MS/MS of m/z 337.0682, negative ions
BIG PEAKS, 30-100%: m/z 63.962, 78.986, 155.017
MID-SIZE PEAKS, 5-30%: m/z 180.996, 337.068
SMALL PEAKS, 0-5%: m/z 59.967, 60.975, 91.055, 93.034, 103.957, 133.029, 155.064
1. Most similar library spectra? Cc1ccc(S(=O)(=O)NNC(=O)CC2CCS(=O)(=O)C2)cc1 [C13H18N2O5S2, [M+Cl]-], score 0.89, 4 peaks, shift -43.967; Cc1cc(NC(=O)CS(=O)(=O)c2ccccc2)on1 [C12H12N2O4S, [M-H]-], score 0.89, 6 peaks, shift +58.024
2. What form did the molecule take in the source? [M-H]-
3. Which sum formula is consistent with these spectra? C15H18N2O3S2
4. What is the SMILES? CC(C)(C)c1csc(NC(=O)CS(=O)(=O)c2ccccc2)n1
5. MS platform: Orbitrap ID-X, MSn scans merged into one pseudo-MS2
6. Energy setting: NCE 20/30/40/60 merged
